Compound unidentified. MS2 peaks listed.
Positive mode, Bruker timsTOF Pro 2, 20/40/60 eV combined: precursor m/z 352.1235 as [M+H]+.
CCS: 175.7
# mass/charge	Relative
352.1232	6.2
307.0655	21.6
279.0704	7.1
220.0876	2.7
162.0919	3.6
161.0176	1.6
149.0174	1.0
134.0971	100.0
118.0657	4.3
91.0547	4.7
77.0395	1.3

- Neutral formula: C18H17N5OS
- In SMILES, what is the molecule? CN(C)C(=O)C(Sc1n[nH]c2nc3ccccc3n12)c1ccccc1
